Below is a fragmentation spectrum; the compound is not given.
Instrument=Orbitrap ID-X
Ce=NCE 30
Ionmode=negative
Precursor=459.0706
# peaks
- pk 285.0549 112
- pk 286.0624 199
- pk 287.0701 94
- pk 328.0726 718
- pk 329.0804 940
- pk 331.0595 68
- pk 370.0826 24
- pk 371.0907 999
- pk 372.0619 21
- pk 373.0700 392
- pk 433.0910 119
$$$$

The [M-H]- assignment implies a neutral mass of 459.0706 + 1.0073 = 460.0779 Da.
With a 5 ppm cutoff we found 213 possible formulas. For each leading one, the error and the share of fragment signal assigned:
C15H21F4N4O2PS2 -0.2 ppm, 97%
C13H18FN10O2PS2 +0.3 ppm, 97%
C16H15F3N6O5S +0.4 ppm, 97%
C17H19F2N4O5PS -0.7 ppm, 97%
C25H16O9 -3.4 ppm, 97%
Coverage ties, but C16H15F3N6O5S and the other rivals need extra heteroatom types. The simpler C25H16O9 is right (-3.4 ppm; RDBE 18).
Assign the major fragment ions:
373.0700 C22H13O6-, loss of C3H2O3
371.0907 C23H15O5-, loss of C2O4
331.0595 C20H11O5-, loss of C5H4O4
329.0804 C21H13O4-, loss of C4H2O5
328.0726 C21H12O4-, loss of C4H3O5
Identified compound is 5-Carboxyfluorescein diacetate; C25H16O9; c12cc(OC(C)=O)ccc1C1(OC(=O)c3cc(C(=O)O)ccc31)c1ccc(OC(C)=O)cc1O2
Ontology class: Organoheterocyclic compounds > Benzopyrans > 1-benzopyrans
